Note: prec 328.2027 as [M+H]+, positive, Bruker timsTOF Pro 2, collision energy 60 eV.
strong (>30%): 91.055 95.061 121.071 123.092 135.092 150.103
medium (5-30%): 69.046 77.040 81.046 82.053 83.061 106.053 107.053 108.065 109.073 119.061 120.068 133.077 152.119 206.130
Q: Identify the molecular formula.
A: C19H25N3O2
Q: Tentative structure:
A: CCC(Oc1ccccc1C)C(=O)N1CCCC(c2ncc[nH]2)C1
